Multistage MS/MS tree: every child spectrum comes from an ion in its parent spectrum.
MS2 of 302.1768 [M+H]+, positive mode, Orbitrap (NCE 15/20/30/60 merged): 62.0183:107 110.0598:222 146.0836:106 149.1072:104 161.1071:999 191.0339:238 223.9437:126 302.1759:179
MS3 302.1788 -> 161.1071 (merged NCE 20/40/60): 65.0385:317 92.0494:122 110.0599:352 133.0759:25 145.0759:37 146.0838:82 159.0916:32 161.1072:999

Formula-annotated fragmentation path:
C16H21FN5+ -(C6H8FN3)-> C10H13N2+
- Which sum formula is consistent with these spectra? C16H20FN5
- Best-matching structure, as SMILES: CCc1ncnc(NCc2cccnc2N2CCCC2)c1F
